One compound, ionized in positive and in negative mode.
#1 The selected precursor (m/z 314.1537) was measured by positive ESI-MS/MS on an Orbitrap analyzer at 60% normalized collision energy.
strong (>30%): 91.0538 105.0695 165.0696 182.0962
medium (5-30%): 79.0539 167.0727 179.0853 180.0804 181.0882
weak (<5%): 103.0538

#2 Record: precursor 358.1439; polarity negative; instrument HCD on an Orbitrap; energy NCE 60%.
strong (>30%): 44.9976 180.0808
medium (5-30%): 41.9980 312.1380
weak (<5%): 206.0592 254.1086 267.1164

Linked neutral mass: 313.1464 from 314.1537 as [M+H]+, 313.1457 from 358.1439 as [M+HCOO]-
formula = C22H19NO
fragments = from the [M+H]+ precursor, 182.0962 C13H12N+; 180.0804 C13H10N+; 165.0696 C13H9+; 105.0695 C8H9+; 91.0538 C7H7+
smiles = O=C(CCc1ccccc1)Nc1ccc2c(c1)Cc1ccccc1-2
